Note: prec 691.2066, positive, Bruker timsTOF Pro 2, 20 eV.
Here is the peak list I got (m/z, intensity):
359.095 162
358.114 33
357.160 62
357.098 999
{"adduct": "[2M+Na]+", "formula": "C17H19ClN2O3"}
